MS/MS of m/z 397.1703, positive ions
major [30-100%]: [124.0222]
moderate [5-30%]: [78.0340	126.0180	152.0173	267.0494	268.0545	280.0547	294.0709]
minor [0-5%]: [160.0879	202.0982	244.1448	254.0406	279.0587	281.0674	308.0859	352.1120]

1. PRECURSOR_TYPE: [M+H]+
2. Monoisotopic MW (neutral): 396.1620
3. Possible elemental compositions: C26H21FN2O (-1.9 ppm), C21H24N4O2S (+2.6 ppm), C13H25F5N4O2S (+3.0 ppm), C10H21F5N8O3 (-6.7 ppm); 120 CHNOPSFCl formulas within 10 ppm
4. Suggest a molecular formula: C21H24N4O2S
5. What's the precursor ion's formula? C21H25N4O2S+
6. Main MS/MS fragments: 294.0709 C16H12N3OS+; 280.0547 C15H10N3OS+; 268.0545 C14H10N3OS+; 202.0982 C11H12N3O+; 160.0879 C9H10N3+; 152.0173 C7H6NOS+; 124.0222 C6H6NS+; 78.0340 C5H4N+
7. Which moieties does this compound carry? amide; nitrile; thioether; pyridine
8. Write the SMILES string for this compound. N#Cc1c2c(n(CC3CCCO3)c1NC(=O)CSc1ccccn1)CCCC2
9. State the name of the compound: N-{3-cyano-1-[(oxolan-2-yl)methyl]-4,5,6,7-tetrahydro-1H-indol-2-yl}-2-(pyridin-2-ylsulfanyl)acetamide
10. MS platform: Bruker timsTOF Pro 2
11. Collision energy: 60 eV
12. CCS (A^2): 195.3
